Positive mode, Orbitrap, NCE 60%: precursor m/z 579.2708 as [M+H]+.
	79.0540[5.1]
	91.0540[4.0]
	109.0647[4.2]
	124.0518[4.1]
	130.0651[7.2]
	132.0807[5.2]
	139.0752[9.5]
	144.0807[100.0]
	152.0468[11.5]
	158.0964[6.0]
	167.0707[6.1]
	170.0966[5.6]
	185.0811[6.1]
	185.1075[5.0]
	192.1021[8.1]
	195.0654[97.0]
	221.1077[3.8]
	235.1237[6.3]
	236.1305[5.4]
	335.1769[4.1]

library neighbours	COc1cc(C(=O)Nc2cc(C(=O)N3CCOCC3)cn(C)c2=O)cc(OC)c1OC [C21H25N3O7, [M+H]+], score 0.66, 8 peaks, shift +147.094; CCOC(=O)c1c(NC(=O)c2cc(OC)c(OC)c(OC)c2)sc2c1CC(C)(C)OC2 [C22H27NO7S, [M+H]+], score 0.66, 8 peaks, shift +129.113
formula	C32H38N2O8
precursor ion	C32H39N2O8+
fragments	195.0654 C10H11O4+; 152.0468 C8H8O3+; 144.0807 C10H10N+
diagnostic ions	130.0651 = indolylmethyl (quinolinium)
class	Alkaloids and derivatives > Yohimbine alkaloids
np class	Alkaloids; Tryptophan alkaloids; Yohimbine-like alkaloids
groups	ester; methoxy; tertiary amine; benzene ring; indole; piperidine
smiles	COc1cc(C(=O)OC2CC3CN4CCc5c([nH]c6ccccc56)C4CC3C(C(=O)OC)C2OC)cc(OC)c1OC
name	Deserpidine
main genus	Rauvolfia
